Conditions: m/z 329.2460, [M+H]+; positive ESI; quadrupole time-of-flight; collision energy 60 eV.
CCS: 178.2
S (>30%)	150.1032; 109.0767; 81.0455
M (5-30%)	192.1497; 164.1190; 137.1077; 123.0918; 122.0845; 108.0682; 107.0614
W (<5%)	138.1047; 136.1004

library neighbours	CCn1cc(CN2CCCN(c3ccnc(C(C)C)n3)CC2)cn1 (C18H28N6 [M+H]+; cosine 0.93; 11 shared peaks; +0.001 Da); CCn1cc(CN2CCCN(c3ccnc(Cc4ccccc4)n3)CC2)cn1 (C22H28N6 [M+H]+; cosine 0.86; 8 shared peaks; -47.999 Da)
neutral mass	328.2375
formula	C18H28N6
precursor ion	C18H29N6+
fragments	164.1190 C9H14N3+, 150.1032 C8H12N3+, 137.1077 C8H13N2+, 123.0918 C7H11N2+, 122.0845 C7H10N2+, 109.0767 C6H9N2+, 107.0614 C6H7N2+, 81.0455 C4H5N2+
groups	tertiary amine, pyrazole, pyrimidine
smiles	CCc1cc(N2CCCN(Cc3cnn(CC)c3)CC2)nc(C)n1
